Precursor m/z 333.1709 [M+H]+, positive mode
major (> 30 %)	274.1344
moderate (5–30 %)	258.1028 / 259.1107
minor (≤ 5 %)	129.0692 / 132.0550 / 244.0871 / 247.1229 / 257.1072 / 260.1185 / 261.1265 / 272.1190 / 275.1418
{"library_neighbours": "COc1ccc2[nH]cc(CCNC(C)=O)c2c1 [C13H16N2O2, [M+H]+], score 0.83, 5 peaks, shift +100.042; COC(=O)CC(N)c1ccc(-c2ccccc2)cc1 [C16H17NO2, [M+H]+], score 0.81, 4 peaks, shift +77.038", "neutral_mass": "332.1637", "candidate_formulas": "C20H20N4O (-0.3 ppm), C10H18F2N10O (+0.9 ppm), C12H22ClFN8 (-1.1 ppm), C15H20F4N4 (+3.7 ppm), C19H24O5 (+3.8 ppm); 23 CHNOPSFCl formulas within 5 ppm", "formula": "C20H20N4O", "fragments": "274.1344 C18H16N3+; 260.1185 C17H14N3+; 258.1028 C17H12N3+", "smiles": "Cc1ccc(-c2nc3n(C)c4ccccc4n3c2CCC(N)=O)cc1", "instrument": "Orbitrap ID-X", "collision_energy": "60% (normalized)"}
